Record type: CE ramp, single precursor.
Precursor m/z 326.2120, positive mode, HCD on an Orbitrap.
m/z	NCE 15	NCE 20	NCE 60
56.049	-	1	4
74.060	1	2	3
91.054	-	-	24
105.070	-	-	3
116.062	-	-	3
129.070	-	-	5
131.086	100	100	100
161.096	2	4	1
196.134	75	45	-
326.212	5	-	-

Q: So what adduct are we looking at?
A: [M+H]+
Q: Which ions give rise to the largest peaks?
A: 196.134 C11H18NO2+, 131.086 C10H11+, 91.054 C7H7+
Q: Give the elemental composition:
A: C21H27NO2
Q: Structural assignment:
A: CCc1ccccc1OCC(O)CNC1CCCc2ccccc21
